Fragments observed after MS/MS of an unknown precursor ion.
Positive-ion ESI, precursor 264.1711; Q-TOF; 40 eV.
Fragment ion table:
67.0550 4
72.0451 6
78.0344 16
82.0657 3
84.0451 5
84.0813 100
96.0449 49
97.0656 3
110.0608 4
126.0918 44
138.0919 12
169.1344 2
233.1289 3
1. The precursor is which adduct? [M+H]+
2. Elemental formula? C14H21N3O2
3. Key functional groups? amide, secondary amine, pyridine, piperidine
4. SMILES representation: CNCCC(=O)N1CCC(Oc2ccccn2)CC1
